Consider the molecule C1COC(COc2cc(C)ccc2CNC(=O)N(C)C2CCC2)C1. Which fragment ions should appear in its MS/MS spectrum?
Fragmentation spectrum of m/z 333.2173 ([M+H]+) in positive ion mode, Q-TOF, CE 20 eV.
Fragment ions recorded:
83.0491  20 "C5H7O+"; 86.0964  6 "C5H12N+"; 112.0759  11 "C6H10NO+"; 121.0649  2 "C8H9O+"; 123.0807  8 "C8H11O+"; 135.0811  16 "C9H11O+"; 141.1027  8 "C7H13N2O+"; 145.1018  6 "C11H13+"; 149.0964  3 "C10H13O+"; 159.0809  23 "C11H11O+"; 161.0966  77 "C11H13O+"; 163.1086  2; 177.1278  16 "C12H17O+"; 187.1124  25 "C13H15O+"; 205.1229  100 "C13H17O2+"; 333.2166  5 "C19H29N2O3+"
Ion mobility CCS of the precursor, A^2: 180.8
